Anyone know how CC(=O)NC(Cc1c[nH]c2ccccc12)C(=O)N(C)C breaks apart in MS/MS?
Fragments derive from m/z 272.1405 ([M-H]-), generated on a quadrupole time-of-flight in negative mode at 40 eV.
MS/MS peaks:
98.024; 999 C4H4NO2-
143.081; 60 C6H11N2O2-
143.086; 53
Collision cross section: 164.4
